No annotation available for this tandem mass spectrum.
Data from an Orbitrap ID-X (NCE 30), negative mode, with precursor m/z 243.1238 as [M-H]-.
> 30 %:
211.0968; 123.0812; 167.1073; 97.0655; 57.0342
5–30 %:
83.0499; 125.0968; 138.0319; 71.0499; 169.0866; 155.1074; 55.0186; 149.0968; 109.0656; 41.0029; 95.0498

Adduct [M-H]- -> M = 243.1238 + 1.0073 = 244.1311 Da
Of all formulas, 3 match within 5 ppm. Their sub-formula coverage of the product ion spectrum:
C12H20O5 0.0 ppm, 100%
C8H16F4N4 -0.1 ppm, 0%
C13H24S2 -3.5 ppm, 0%
With C12H20O5, the peak at m/z 211.0968 becomes C11H15O4-; with C13H24S2 it stays unassigned.
Highest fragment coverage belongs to C12H20O5, which deviates by 0.0 ppm and has RDBE 3.
Major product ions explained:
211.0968 C11H15O4-, loss of methanol (CH4O)
167.1073 C10H15O2-, loss of C2H4O3
138.0319 C7H6O3-, loss of C5H13O2
125.0968 C8H13O-, loss of C4H6O4
123.0812 C8H11O-, loss of C4H8O4
97.0655 C6H9O-, loss of C6H10O4
83.0499 C5H7O-, loss of C7H12O4
71.0499 C4H7O-, loss of C8H12O4
57.0342 C3H5O-, loss of C9H14O4
Bond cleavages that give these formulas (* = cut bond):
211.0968 *C(=O)C(CCCCC(C)O)C(=C)C(=O)O
83.0499 *CCCCC(*)O
71.0499 *CCC(C)O
57.0342 *CC(C)O
We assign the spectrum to 8-hydroxy-3-methoxycarbonyl-2-methylidenenonanoic acid, formula C12H20O5, SMILES C=C(C(=O)O)C(CCCCC(C)O)C(=O)OC.
